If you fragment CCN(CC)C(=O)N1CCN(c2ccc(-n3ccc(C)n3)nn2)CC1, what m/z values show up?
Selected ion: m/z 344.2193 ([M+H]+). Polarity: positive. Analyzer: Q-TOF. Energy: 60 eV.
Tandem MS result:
m/z 72.044 [1.00] C3H6NO+, 83.060 [0.09] C4H7N2+, 100.076 [0.22] C5H10NO+, 120.056 [0.17] C6H6N3+, 132.057 [0.09] C7H6N3+, 132.068 [0.08] C8H8N2+, 146.071 [0.18] C8H8N3+, 147.069 [0.07], 188.093 [0.10] C9H10N5+, 200.093 [0.25] C10H10N5+, 201.089 [0.11], 202.108 [0.13] C10H12N5+
CCS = 182.3
